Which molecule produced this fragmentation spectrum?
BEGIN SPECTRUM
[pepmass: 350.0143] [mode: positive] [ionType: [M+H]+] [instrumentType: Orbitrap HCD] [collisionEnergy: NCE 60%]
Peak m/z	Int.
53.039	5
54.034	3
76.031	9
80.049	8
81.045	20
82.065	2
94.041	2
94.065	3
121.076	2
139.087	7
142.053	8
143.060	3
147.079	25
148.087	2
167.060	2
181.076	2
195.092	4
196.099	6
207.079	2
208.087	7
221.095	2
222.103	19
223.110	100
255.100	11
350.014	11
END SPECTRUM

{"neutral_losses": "I (an iodine radical) to 223.110; HI (hydrogen iodide) to 222.103", "formula": "C14H12IN3", "rdbe": "10", "groups": "benzene ring, pyrazole, pyrimidine", "smiles": "Cc1cc(C)n2nc(-c3ccc(I)cc3)cc2n1"}
